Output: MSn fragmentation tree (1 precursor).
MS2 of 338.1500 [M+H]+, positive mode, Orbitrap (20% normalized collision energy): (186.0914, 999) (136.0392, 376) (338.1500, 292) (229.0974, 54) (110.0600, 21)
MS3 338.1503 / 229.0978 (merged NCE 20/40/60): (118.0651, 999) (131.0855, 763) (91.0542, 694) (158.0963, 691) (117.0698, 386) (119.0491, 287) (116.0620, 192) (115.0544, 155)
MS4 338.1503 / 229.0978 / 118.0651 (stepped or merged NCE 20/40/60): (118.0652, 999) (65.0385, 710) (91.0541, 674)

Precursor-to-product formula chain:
C19H20N3O3+, minus C6H7NO gives C13H13N2O2+, minus C5H5NO2 gives C8H8N+
Question: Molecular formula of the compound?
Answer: C19H19N3O3
Question: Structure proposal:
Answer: Cc1ccc(-c2nc(CCNC(=O)c3ccc(=O)n(C)c3)co2)cc1
